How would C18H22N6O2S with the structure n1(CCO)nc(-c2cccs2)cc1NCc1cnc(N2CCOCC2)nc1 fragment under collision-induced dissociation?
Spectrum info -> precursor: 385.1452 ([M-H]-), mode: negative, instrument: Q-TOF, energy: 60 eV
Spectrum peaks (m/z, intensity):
**MAJOR [above 30% of base peak]** 164.084 [C8H10N3O-]
**MODERATE [5-30%]** 77.015 [C4HN2-], 95.026, 120.056 [C6H6N3-], 134.073 [C7H8N3-], 146.072 [C8H8N3-], 149.017 [C7H5N2S-], 163.021, 176.030 [C8H6N3S-]
**MINOR [below 5%]** 93.046 [C5H5N2-], 108.057 [C5H6N3-], 118.041 [C6H4N3-], 200.028, 202.045 [C10H8N3S-]
Ion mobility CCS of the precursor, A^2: 204.1
